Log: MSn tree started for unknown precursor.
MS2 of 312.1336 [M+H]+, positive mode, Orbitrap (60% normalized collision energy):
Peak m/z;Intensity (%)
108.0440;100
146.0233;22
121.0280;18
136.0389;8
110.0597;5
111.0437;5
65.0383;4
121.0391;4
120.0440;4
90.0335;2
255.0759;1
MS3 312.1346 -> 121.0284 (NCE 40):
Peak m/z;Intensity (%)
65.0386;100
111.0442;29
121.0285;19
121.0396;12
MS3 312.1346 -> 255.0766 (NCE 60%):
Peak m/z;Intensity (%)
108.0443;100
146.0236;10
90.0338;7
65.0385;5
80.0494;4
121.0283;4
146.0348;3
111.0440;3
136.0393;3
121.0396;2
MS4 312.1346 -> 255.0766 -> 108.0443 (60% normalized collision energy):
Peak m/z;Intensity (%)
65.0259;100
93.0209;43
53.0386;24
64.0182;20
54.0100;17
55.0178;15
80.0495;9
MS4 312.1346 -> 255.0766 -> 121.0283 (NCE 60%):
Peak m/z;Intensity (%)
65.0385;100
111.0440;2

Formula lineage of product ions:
C17H18N3O3+ -(C10H13N3O)-> C7H5O2+
C17H18N3O3+ -(C3H7N)-> C14H11N2O3+ -(C8H5NO2)-> C6H6NO+
C17H18N3O3+ -(C3H7N)-> C14H11N2O3+ -(C7H6N2O)-> C7H5O2+
FORMULA	C17H17N3O3
SMILES	Cn1c(C(=O)Nc2ccc(C(=O)NC3CC3)cc2)cccc1=O
